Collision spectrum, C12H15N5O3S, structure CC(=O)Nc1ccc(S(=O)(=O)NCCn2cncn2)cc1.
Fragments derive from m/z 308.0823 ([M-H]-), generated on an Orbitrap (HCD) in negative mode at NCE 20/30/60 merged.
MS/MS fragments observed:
big peaks: 68.0248 [C2H2N3-] / 308.0824 [C12H14N5O3S-] / 239.0496 [C10H11N2O3S-] / 133.0526
mid-size peaks: 149.0475 / 197.0148 / 92.0499 [C6H6N-] / 134.0605 [C8H8NO-] / 122.0240
